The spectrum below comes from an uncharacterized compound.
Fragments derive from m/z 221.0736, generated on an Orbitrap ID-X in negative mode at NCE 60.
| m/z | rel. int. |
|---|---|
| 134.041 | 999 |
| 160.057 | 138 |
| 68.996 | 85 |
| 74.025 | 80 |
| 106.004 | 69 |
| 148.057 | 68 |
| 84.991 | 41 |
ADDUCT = [M-H]-
FORMULA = C11H11FN2O2
CLASS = Organoheterocyclic compounds > Indoles and derivatives
GROUPS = carboxylic acid, primary amine, benzene ring, indole, aryl fluoride
NAME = 6-Fluoro-DL-tryptophan
SMILES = Fc1ccc2c(CC(N)C(=O)O)c[nH]c2c1
